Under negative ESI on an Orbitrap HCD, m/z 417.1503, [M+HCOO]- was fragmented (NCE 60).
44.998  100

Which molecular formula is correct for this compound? C15H19F3N6O2. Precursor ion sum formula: C16H20F3N6O4-. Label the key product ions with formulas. 44.998 CHO2-. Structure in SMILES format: O=C(OC(C)(C)C)N1CCN(c2ccc3nnc(C(F)(F)F)n3n2)CC1.
